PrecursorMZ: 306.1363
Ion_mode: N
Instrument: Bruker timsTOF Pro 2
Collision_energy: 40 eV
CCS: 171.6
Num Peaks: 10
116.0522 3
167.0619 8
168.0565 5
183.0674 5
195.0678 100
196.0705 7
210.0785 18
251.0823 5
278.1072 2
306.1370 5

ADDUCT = [M-H]-
FORMULA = C17H17N5O
SMILES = c1ccc(-c2nnc3ccc(NC4CC5CCC4O5)nn23)cc1
